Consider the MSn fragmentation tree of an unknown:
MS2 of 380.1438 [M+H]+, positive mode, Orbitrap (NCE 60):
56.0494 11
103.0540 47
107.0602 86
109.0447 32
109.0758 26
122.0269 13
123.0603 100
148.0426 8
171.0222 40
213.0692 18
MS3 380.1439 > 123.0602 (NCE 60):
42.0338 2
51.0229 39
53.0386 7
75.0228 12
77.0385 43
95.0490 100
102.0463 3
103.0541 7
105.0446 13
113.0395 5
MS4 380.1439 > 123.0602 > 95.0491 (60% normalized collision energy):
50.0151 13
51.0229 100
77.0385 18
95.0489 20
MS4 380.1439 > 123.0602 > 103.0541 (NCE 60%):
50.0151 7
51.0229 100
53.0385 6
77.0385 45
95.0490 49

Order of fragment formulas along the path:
C18H23FN3O3S+ -(C10H15N3O3S)-> C8H8F+ -(FH)-> C8H7+
Which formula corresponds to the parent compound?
C18H22FN3O3S
Annotation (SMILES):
C1C(c2cnn(C)c2)N(C(=O)CCc2ccccc2F)CCCS1(=O)=O
